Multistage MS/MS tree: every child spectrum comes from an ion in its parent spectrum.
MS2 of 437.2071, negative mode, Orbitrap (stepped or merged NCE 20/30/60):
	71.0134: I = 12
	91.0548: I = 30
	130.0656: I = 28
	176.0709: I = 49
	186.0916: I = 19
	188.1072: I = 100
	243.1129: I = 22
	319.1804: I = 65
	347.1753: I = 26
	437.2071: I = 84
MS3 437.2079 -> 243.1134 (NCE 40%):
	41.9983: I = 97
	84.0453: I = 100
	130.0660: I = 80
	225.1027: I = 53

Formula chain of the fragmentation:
C25H29N2O5- -(C11H14O3)-> C14H15N2O2-
Q: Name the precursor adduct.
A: [M-H]-
Q: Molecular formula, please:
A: C25H30N2O5
Q: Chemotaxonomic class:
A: Carboxylic acids and derivatives / Amino acids, peptides, and analogues
Q: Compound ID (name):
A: quinapril
Q: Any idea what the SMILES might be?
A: CCOC(=O)C(CCc1ccccc1)NC(C)C(=O)N1Cc2ccccc2CC1C(=O)O
